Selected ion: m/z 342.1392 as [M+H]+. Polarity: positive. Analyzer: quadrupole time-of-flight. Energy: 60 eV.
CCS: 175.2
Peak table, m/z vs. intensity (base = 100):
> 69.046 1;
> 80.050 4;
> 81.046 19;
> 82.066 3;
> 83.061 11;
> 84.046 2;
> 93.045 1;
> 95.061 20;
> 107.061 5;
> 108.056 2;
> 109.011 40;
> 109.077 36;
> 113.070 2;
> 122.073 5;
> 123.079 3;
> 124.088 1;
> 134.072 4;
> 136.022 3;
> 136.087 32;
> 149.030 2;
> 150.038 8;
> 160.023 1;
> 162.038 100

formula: C17H19N5OS
smiles: O=C(CN1CCn2cncc2C1)NCCc1nc2ccccc2s1
